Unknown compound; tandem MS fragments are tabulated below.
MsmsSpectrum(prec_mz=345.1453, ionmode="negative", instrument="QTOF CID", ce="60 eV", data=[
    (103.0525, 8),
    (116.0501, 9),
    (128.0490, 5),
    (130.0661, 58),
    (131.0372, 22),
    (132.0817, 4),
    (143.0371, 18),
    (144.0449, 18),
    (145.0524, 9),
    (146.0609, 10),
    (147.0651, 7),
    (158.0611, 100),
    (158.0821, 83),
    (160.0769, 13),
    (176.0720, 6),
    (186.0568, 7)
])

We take [M-H]-, so the intact neutral weighs 345.1453 + 1.0073 = 346.1526 Da.
Accurate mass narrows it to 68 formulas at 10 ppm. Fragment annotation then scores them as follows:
C16H24F2N2O2S -0.2 ppm, 98%
C18H22N2O5 -0.9 ppm, 100%
C12H23N6O4P +2.1 ppm, 98%
C11H22N8O3S -2.8 ppm, 95%
C11H19FN8O4 +3.6 ppm, 100%
Tied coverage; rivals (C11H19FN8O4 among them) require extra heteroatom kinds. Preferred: C18H22N2O5, -0.9 ppm, RDBE 9.
Fragments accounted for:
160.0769 C10H10NO-, loss of C8H11NO4
158.0821 C7H12NO3-, loss of C11H9NO2
158.0611 C10H8NO-, loss of C8H13NO4
144.0449 C9H6NO-, loss of C9H15NO4
130.0661 C9H8N-, loss of C9H13NO5
For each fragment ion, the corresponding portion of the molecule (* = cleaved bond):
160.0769 *C1CC(=O)N(C)c2ccccc21
158.0821 *N(CC(=O)O)C1CCOCC1
158.0611 *C1CC(=O)N(C)c2ccccc21
144.0449 *C1CC(=O)N(*)c2ccccc21
The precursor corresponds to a C18H22N2O5 species with structure CN1C(=O)CC(C(=O)N(CC(=O)O)C2CCOCC2)c2ccccc21.
